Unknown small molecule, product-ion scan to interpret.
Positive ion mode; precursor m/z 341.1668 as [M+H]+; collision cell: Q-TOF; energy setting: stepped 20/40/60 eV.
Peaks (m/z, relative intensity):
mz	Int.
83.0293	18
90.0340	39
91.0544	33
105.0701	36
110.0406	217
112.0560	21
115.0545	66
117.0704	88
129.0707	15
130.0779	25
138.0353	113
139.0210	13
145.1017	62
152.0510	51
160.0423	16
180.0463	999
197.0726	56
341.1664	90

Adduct [M+H]+ -> M = 341.1668 - 1.0073 = 340.1595 Da
formula_candidates=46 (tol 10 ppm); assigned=C20H21FN2O2; error=+2.4 ppm; rdbe=11
Proposed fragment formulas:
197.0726 C9H10FN2O2+, loss of C11H12
180.0463 C9H7FNO2+, loss of C11H15N
152.0510 C8H7FNO+, loss of C12H15NO
145.1017 C11H13+, loss of C9H9FN2O2
138.0353 C7H5FNO+, loss of C13H17NO
117.0704 C9H9+, loss of C11H13FN2O2
115.0545 C9H7+, loss of C11H15FN2O2
110.0406 C6H5FN+, loss of C14H17NO2
90.0340 C6H4N+, loss of C14H18FNO2
Parts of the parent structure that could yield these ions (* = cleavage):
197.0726 *NC(=O)c1ccc(F)c(NC(C)=O)c1
180.0463 *C(=O)c1ccc(F)c(NC(C)=O)c1
152.0510 *c1ccc(F)c(NC(C)=O)c1
145.1017 *CC1(c2ccccc2C)CC1
Identity: 3-acetamido-4-fluoro-N-{[1-(2-methylphenyl)cyclopropyl]methyl}benzamide, C20H21FN2O2, structure c1(C)ccccc1C1(CNC(=O)c2ccc(F)c(NC(C)=O)c2)CC1.
